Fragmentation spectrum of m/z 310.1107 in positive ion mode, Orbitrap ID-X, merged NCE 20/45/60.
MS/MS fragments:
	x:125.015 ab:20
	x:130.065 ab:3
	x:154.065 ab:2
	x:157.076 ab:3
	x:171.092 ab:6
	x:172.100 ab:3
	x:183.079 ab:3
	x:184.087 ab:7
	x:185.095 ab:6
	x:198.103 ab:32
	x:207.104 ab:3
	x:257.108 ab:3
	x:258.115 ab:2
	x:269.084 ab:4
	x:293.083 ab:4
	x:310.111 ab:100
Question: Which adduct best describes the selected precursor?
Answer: [M+H]+
Question: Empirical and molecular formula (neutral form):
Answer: C18H16ClN3
Question: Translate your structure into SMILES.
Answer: C1(c2ccc(Cl)cc2)Nc2c(C)cccc2-c2cc(C)nn21
